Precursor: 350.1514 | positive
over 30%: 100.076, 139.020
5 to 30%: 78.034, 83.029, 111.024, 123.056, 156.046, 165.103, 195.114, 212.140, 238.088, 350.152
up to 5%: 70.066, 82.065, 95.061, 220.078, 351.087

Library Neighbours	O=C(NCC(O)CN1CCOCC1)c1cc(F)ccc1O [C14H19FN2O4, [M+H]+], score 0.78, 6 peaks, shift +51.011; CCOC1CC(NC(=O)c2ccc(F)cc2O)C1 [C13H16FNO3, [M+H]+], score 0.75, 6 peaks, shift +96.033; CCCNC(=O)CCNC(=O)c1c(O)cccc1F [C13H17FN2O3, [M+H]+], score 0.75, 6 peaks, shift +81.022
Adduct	[M+H]+
Candidate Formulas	C17H20FN3O4 (+1.0 ppm), C13H19N9OS (+2.3 ppm), C13H24F4NO3P (+3.2 ppm); 60 CHNOPSFCl formulas within 10 ppm
Formula	C17H20FN3O4
Fragments	212.140 C10H18N3O2+; 156.046 C7H7FNO2+; 139.020 C7H4FO2+; 100.076 C5H10NO+; 83.029 C5H4F+
Rdbe	9
Groups	amide, phenol, benzene ring, aryl fluoride
Smiles	CC(C)c1noc(C2(NC(=O)c3cccc(F)c3O)CCOCC2)n1
Instrument	Bruker timsTOF Pro 2
Collision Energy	20/40/60 eV combined
Ccs	178.5
